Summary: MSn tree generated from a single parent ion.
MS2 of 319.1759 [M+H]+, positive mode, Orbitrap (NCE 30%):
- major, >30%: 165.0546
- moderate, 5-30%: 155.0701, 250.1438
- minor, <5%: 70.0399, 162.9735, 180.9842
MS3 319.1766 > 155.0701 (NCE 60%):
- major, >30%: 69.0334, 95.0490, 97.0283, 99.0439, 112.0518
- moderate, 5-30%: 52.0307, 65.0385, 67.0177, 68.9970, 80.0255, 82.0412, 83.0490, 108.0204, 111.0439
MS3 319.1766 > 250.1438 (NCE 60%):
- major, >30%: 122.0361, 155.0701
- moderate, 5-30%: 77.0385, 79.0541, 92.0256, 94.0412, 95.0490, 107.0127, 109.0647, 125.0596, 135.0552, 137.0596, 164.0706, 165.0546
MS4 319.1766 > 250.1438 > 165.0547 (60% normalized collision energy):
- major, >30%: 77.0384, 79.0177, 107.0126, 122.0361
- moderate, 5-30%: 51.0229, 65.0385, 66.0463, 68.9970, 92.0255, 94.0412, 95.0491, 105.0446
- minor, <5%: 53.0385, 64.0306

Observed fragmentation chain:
C16H23N4O3+ -(C2H3N3)-> C14H20NO3+ -(C5H11N)-> C9H9O3+
{"formula": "C16H22N4O3", "smiles": "COc1cc(OC)cc(C(=O)NC(Cn2nccn2)C(C)C)c1"}
